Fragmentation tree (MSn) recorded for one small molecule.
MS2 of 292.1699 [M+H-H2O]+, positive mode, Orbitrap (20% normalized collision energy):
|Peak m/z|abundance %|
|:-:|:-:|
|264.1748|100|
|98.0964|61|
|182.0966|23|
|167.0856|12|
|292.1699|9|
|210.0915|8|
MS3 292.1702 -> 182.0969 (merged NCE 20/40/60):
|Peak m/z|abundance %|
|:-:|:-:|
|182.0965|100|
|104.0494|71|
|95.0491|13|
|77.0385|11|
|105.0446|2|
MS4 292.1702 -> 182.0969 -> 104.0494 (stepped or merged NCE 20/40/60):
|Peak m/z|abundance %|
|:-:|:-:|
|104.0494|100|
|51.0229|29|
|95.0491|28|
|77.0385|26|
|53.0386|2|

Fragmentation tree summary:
C20H22NO+ -(C7H10O)-> C13H12N+ -(C6H6)-> C7H6N+
FORMULA: C20H23NO2
SMILES: O=C(NC1CCCCC1)C(O)(c1ccccc1)c1ccccc1
NAME: Benzenamine, N-cyclohexyl-alpha-hydroxy-alpha-phenyl-
